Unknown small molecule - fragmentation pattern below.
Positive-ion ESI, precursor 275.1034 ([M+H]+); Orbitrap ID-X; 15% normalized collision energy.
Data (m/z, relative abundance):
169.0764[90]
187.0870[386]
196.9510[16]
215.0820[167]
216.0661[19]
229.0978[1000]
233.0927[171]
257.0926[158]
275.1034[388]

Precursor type [M+H]+; M(neutral) = 275.1034 - 1.0073 = 274.0961 Da.
There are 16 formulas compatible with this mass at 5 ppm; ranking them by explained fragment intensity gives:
C14H14N2O4 +2.8 ppm, 99%
C6H16ClFN6O3 +1.7 ppm, 95%
C12H16F2N2OS +3.6 ppm, 17%
C15H10N6 -2.1 ppm, 4%
The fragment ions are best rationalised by C14H14N2O4 (delta +2.8 ppm, RDBE 9).
Fragment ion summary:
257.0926 C14H13N2O3+, loss of water (H2O)
233.0927 C12H13N2O3+, loss of ketene (C2H2O)
229.0978 C13H13N2O2+, loss of formic acid (or H2O + CO) (CH2O2)
215.0820 C12H11N2O2+, loss of C2H4O2
187.0870 C11H11N2O+, loss of C3H4O3
169.0764 C11H9N2+, loss of C3H6O4
Which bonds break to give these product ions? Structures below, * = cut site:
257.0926 *C(=O)C(Cc1c[nH]c2ccccc(=O)c12)NC(C)=O
233.0927 *NC(Cc1c[nH]c2ccccc(=O)c12)C(=O)O
229.0978 *C(Cc1c[nH]c2ccccc(=O)c12)NC(C)=O
187.0870 *NC(*)Cc1c[nH]c2ccccc(=O)c12
Everything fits C(Cc1c[nH]c2ccccc(=O)c12)(NC(C)=O)C(=O)O, a C14H14N2O4 molecule.
Name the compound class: Carboxylic acids and derivatives / Amino acids, peptides, and analogues
